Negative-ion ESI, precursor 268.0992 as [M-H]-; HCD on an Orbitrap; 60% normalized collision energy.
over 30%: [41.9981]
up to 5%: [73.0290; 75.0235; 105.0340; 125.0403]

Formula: C13H16FNO4
Precursor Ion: C13H15FNO4-
